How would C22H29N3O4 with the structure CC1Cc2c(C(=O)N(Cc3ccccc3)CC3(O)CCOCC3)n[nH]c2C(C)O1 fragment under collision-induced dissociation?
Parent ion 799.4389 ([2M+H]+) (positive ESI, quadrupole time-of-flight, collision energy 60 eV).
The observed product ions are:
weak [0-5%]	94.065 [C6H8N+]; 177.069; 243.148; 272.137 [C15H18N3O2+]
medium [5-30%]	143.086; 179.087; 186.127 [C13H16N+]; 187.113 [C13H15O+]; 196.109 [C9H14N3O2+]; 204.135; 204.138 [C13H18NO+]; 286.158; 292.165 [C15H22N3O3+]
strong [30-100%]	91.054 [C7H7+]; 179.082 [C9H11N2O2+]; 382.213 [C22H28N3O3+]
